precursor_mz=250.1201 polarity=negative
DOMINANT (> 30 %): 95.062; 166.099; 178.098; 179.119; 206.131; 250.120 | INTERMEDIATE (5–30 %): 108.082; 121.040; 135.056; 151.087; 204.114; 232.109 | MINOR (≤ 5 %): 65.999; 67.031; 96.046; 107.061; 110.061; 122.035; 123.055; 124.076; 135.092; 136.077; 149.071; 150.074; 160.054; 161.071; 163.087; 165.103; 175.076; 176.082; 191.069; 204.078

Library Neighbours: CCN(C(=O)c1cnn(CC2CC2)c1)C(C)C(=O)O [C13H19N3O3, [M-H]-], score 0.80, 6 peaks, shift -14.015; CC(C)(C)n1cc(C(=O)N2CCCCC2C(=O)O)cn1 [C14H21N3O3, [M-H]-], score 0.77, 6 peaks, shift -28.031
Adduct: [M-H]-
Formula: C12H17N3O3
Fragments: 206.131 C11H16N3O-, 178.098 C9H12N3O-, 166.099 C8H12N3O-
Rdbe: 6
Groups: carboxylic acid, amide, pyrazole
Smiles: CCn1cc(C(=O)N(C2CC2)C(C)C(=O)O)cn1
Instrument: Bruker timsTOF Pro 2
Collision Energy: 20/40/60 eV combined
Ccs: 160.8
